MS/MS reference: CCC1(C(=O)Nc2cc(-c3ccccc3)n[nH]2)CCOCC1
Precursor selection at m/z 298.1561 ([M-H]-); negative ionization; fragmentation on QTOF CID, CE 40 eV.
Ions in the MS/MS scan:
productMz <- c(157.0525, 157.0644, 158.0723, 184.0517, 298.1570)
rel_int <- c(162, 79, 1000, 975, 615)
